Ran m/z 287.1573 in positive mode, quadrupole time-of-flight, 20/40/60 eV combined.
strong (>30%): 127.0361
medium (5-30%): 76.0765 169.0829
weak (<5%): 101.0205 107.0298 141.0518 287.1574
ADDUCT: [M+H]+
CANDIDATE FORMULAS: C7H20F2N8S (+0.2 ppm), C15H24FO2P (+0.8 ppm), C14H20F2N2O2 (+2.6 ppm), C14H23FN2OS (-5.2 ppm), C17H19FN2O (+6.6 ppm); 20 CHNOPSFCl formulas within 10 ppm
FORMULA: C14H20F2N2O2
FRAGMENTS: 169.0829 C10H11F2+; 127.0361 C7H5F2+; 76.0765 C3H10NO+
SMILES: CC(O)CNC(=O)NC(c1ccc(F)cc1F)C(C)C
